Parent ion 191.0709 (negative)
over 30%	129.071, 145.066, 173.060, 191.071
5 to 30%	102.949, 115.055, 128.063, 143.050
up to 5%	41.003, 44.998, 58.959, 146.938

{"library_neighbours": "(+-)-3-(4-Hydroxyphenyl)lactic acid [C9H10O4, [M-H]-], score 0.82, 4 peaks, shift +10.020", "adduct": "[M-H]-", "formula": "C11H12O3", "fragments": "173.060 C11H9O2-, 145.066 C10H9O-, 129.071 C10H9-", "smiles": "O=C(O)C1(O)CCc2ccccc2C1", "instrument": "Orbitrap ID-X, MSn scans merged into one pseudo-MS2", "collision_energy": "NCE 20/30/40/60 merged"}
